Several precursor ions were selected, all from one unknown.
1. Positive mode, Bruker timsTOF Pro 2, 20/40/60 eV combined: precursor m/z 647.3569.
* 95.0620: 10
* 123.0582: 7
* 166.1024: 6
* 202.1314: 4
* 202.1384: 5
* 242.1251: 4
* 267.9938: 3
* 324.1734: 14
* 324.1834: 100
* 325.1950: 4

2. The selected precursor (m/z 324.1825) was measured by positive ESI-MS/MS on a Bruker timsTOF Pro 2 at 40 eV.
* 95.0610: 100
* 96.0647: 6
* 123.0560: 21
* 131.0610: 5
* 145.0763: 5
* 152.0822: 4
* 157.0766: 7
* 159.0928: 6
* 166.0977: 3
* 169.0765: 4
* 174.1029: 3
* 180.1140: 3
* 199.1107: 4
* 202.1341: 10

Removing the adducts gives 323.1748 from 647.3569 as [2M+H]+, 323.1752 from 324.1825 as [M+H]+.
1. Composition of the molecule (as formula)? C18H21N5O
2. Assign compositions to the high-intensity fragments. from the [2M+H]+ precursor, 324.1834 C18H22N5O+, 95.0620 C5H7N2+
3. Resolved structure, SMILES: Cc1cnn(CC(=O)N2CCCN(c3ccc(C#N)cc3)CC2)c1
